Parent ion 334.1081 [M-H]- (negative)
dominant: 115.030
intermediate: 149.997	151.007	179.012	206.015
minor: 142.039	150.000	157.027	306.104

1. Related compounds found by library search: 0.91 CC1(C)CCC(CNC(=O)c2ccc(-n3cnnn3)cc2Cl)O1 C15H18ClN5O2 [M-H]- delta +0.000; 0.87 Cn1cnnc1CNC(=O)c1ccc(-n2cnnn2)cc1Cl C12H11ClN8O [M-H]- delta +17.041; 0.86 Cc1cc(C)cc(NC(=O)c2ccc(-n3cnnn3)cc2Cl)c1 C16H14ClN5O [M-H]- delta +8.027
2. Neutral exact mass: 335.1149
3. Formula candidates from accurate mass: C15H18ClN5O2 (+1.4 ppm), C9H20ClF2N5O4 (-5.4 ppm), C10H20F3N3O4S (+8.1 ppm); 68 CHNOPSFCl formulas within 10 ppm
4. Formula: C15H18ClN5O2
5. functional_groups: amide, benzene ring, aryl chloride
6. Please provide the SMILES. CC1(C)OCCC1CNC(=O)c1ccc(-n2cnnn2)cc1Cl
7. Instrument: Bruker timsTOF Pro 2
8. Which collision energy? 40 eV
9. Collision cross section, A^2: 182.3
